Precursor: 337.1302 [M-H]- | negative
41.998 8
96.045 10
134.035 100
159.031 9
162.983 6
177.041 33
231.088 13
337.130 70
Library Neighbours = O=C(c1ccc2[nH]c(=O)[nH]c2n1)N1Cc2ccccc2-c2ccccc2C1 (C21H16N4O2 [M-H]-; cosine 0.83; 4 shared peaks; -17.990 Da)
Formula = C18H18N4O3
Fragments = 231.088 C11H11N4O2-, 177.041 C7H5N4O2-, 159.031 C7H3N4O-, 134.035 C6H4N3O-, 96.045 C5H6NO-, 41.998 CNO-
Smiles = O=C(NCC1(C(O)c2ccccc2)CC1)c1c[nH]n2c(=O)ccnc12
Instrument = Orbitrap ID-X
Collision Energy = 45% (normalized)
